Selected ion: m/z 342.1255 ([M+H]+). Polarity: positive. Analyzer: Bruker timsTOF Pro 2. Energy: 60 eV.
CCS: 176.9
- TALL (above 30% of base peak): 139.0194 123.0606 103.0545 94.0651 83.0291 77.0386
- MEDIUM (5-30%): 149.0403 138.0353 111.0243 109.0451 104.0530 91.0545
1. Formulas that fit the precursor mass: C11H16FN9OS (-0.1 ppm), C18H16FN3O3 (+1.9 ppm), C13H22F2NO5P (-6.3 ppm), C13H19N5O4S (+7.2 ppm), C11H21FN3O6P (+8.9 ppm); 65 CHNOPSFCl formulas within 10 ppm
2. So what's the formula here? C18H16FN3O3
3. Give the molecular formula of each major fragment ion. 123.0606 C8H8F+; 103.0545 C8H7+; 83.0291 C5H4F+
4. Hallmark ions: 109.0451 = fluorobenzyl; 77.0386 = phenyl
5. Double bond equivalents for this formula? 12
6. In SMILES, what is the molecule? CCOc1c(F)cccc1-c1nc(CC(=O)Nc2ccccc2)no1
